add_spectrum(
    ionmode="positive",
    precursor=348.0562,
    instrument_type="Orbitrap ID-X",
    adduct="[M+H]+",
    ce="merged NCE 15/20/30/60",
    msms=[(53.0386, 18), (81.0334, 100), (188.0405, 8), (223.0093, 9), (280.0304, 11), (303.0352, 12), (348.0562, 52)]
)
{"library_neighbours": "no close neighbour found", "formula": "C16H14ClN3O2S", "fragments": "280.0304 C12H11ClN3OS+, 223.0093 C10H8ClN2S+, 188.0405 C10H8N2S+, 81.0334 C5H5O+, 53.0386 C4H5+", "smiles": "O=C(Cc1csc(Nc2cccc(Cl)c2)n1)NCc1ccco1"}
